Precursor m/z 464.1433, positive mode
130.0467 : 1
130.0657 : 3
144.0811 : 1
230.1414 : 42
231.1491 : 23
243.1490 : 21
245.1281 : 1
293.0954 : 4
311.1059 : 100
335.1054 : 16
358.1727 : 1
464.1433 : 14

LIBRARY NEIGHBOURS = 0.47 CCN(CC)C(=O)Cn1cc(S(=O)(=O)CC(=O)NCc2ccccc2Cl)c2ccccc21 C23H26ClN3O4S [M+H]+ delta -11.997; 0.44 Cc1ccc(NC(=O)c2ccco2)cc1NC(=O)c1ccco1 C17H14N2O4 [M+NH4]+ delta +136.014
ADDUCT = [M+H]+
FORMULA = C22H23F2N3O4S
PRECURSOR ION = C22H24F2N3O4S+
SMILES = CCN(CC)C(=O)Cn1cc(S(=O)(=O)CC(=O)Nc2ccc(F)cc2F)c2ccccc21
INSTRUMENT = Orbitrap ID-X
COLLISION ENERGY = NCE 20
